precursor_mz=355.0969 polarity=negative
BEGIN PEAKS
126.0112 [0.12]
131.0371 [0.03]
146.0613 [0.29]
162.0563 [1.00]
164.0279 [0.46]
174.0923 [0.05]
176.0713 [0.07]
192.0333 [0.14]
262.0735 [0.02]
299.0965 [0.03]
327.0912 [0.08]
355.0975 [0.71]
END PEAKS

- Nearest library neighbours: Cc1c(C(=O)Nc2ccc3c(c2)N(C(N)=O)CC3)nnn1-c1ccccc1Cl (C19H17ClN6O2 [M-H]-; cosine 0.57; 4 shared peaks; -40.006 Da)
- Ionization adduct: [M-H]-
- Deduce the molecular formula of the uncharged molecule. C18H17ClN4O2
- Looking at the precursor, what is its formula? C18H16ClN4O2-
- functional_groups: amide; phenol; benzene ring; aryl chloride
- Predicted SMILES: CCc1ccc(O)c(NC(=O)c2nnn(-c3ccccc3Cl)c2C)c1
- Instrument: Bruker timsTOF Pro 2
- Which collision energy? 20 eV
- CCS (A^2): 187.2
